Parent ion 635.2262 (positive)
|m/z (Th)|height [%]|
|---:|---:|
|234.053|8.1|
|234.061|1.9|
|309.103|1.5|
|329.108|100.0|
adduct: [2M+Na]+
formula: C16H16F2N2O2
precursor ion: C32H32F4N4NaO4+
instrument: Bruker timsTOF Pro 2
collision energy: stepped 20/40/60 eV
ccs: 259.1
